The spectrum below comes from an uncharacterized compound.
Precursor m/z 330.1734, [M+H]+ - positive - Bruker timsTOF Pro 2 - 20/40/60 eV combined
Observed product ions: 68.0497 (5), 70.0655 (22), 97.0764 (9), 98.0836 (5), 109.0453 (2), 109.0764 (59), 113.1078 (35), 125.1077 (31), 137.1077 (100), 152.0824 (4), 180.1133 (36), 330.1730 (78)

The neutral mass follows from [M+H]+ as 330.1734 - 1.0073 = 329.1661 Da.
Taking C17H20FN5O from the 33 candidates at 10 ppm (+2.8 ppm error, RDBE 10).
Observed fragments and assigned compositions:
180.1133 C9H14N3O+, loss of C8H7FN2
152.0824 C7H10N3O+, loss of C10H11FN2
137.1077 C8H13N2+, loss of C9H8FN3O
125.1077 C7H13N2+, loss of C10H8FN3O
109.0764 C6H9N2+, loss of C11H12FN3O
97.0764 C5H9N2+, loss of C12H12FN3O
Putative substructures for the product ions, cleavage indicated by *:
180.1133 *C(=O)NCc1c(C)nn(CC)c1C
152.0824 *C(=O)NCc1c(C)nn(*)c1C
137.1077 *Cc1c(C)nn(CC)c1C
125.1077 *c1c(C)nn(CC)c1C
Structure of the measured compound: 1-[(5-cyano-2-fluorophenyl)methyl]-3-[(1-ethyl-3,5-dimethyl-1H-pyrazol-4-yl)methyl]urea, C17H20FN5O, CCn1nc(C)c(CNC(=O)NCc2cc(C#N)ccc2F)c1C.
